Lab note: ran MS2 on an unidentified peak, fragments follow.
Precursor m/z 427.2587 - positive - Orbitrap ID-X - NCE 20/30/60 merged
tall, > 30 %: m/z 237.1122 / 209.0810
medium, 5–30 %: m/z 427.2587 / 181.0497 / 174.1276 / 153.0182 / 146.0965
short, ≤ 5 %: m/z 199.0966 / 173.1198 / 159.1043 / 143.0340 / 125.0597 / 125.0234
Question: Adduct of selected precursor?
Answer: [M+H]+
Question: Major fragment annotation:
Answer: 237.1122 C13H17O4+, 209.0810 C11H13O4+, 174.1276 C12H16N+, 159.1043 C11H13N+, 146.0965 C10H12N+
Question: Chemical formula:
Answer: C25H34N2O4
Question: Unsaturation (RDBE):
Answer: 10
Question: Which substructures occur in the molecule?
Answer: amide, aniline nitrogen, benzene ring
Question: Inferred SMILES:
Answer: CCOc1cc(C(=O)NCCc2ccc3c(c2)CCCN3C)cc(OCC)c1OCC
